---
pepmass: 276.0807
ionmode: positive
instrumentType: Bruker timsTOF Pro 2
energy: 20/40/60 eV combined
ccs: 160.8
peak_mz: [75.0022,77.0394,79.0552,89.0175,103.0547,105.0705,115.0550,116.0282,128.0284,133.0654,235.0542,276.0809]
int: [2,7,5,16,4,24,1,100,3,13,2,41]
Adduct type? [M+H]+
What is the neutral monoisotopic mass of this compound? 275.0728
For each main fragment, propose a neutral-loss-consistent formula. 133.0654 C9H9O+; 116.0282 C3H6N3S+; 105.0705 C8H9+
Seeing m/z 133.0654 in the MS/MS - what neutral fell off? C4H5N3OS
Assigned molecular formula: C13H13N3O2S
Anyone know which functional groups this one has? amide, benzene ring
Structure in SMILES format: Cc1nsc(NC(=O)C2COc3ccccc3C2)n1
Structure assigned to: N-(3-methyl-1,2,4-thiadiazol-5-yl)-3,4-dihydro-2H-1-benzopyran-3-carboxamide
